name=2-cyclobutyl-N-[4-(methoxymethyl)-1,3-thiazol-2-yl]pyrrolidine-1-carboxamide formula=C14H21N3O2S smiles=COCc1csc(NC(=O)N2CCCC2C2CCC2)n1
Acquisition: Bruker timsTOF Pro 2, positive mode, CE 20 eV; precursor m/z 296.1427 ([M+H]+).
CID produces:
152.1077, 100.0 C9H14NO+ | 264.1171, 84.3 C13H18N3OS+ | 296.1431, 19.2 C14H22N3O2S+ | 126.1282, 12.8 C8H16N+ | 171.0231, 9.9
138.9967, 8.7 C5H3N2OS+ | 109.1015, 7.5 C8H13+
CCS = 170.1
